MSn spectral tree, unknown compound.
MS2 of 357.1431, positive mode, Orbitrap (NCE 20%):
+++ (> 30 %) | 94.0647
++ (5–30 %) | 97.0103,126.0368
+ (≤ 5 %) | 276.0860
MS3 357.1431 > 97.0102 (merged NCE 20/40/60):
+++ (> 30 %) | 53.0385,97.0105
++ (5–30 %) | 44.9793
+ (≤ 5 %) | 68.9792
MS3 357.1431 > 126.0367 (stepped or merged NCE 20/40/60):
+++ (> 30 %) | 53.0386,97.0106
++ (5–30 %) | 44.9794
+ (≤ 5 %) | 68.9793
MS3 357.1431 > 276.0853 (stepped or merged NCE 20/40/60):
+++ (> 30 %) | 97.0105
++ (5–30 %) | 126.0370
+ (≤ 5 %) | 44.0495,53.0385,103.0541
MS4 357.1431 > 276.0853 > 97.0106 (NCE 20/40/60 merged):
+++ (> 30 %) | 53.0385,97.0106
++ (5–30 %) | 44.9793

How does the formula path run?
C20H22FN2OS+ -(C15H17FN2O)-> C5H5S+
C20H22FN2OS+ -(C14H14FNO)-> C6H8NS+
C20H22FN2OS+ -(C5H7N)-> C15H15FNOS+ -(C10H10FNO)-> C5H5S+
1. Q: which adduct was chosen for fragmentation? [M+H]+
2. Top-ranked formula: C20H21FN2OS
3. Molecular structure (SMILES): Cn1cccc1CN(Cc1cccs1)C(=O)CCc1ccccc1F
